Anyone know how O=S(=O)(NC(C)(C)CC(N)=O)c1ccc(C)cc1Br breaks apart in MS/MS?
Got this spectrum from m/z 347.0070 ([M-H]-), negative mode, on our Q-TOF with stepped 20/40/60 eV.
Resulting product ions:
+++ (>30%): 78.9193, 287.9695, 347.0068
++ (5-30%): 208.0447, 247.9380
+ (<5%): 182.9813
Collision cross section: 166.7
